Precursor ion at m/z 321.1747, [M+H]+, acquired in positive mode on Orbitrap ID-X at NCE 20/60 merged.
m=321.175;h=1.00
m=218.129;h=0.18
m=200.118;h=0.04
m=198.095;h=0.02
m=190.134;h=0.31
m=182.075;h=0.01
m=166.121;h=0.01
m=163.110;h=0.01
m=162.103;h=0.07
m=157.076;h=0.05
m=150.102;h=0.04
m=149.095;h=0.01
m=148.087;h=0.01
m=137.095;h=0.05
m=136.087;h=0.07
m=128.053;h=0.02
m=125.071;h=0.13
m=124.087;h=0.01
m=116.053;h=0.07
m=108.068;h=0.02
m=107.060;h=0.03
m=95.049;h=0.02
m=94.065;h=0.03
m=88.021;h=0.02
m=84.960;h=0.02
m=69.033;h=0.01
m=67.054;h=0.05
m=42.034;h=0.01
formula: C16H24N4OS
smiles: C1CC(C(=O)N2CCSCC2)CN(c2cc(C)nc(C)n2)C1
